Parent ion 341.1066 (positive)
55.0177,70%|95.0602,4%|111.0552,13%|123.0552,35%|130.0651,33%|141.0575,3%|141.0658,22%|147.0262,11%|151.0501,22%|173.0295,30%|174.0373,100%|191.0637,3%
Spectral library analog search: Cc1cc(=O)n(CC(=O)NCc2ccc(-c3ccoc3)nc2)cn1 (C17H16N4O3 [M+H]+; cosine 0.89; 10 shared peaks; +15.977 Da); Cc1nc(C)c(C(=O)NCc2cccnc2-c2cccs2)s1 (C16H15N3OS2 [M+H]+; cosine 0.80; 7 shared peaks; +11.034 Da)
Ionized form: [M+H]+
Empirical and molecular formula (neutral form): C17H16N4O2S
Precursor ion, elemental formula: C17H17N4O2S+
Please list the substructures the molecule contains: amide, pyridine, thiophene, pyrimidine
What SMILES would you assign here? Cc1cc(=O)n(CC(=O)NCc2cccnc2-c2cccs2)cn1
Instrument: Orbitrap ID-X
Energy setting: NCE 60%
